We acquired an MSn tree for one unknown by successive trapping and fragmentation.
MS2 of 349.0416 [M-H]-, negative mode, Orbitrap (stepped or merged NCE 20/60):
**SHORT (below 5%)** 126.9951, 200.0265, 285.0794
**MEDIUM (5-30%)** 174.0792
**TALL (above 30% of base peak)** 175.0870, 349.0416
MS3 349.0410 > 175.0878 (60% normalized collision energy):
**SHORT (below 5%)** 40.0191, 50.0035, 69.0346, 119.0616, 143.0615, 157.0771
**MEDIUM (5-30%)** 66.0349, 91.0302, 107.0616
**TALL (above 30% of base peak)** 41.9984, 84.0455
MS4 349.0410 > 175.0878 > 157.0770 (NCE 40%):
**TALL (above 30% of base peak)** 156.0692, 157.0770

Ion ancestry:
C16H14ClN2O3S- -(C6H3ClO2S)-> C10H11N2O- -(H2O)-> C10H9N2-
Formula: C16H15ClN2O3S
Smiles: O=C1CCCN1c1cccc(NS(=O)(=O)c2cccc(Cl)c2)c1
